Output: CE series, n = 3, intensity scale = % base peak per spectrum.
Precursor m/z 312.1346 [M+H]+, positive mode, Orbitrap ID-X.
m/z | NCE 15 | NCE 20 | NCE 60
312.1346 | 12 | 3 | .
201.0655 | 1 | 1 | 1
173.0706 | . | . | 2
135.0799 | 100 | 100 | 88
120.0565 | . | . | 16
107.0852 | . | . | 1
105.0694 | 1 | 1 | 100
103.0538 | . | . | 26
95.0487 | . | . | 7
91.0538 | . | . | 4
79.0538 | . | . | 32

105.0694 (C8H9+) becomes the base peak at high energy, while 135.0799 (C9H11O+) holds that role at low energy.
formula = C17H17N3O3
smiles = c1cc(CCn2cc(-c3nc(C)no3)ccc2=O)ccc1OC
